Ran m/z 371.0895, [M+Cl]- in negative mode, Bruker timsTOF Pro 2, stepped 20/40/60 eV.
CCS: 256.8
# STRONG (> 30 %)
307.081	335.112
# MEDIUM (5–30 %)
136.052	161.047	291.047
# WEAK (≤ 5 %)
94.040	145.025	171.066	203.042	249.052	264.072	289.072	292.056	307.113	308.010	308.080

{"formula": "C16H15F3N4O", "fragments": "335.112 C16H14F3N4O-; 307.081 C14H10F3N4O-; 161.047 C7H5N4O-; 94.040 C4H4N3-", "neutral_losses": "ClH (hydrogen chloride) to 335.112", "smiles": "Nc1ncncc1C(=O)NC1(c2cccc(C(F)(F)F)c2)CCC1"}
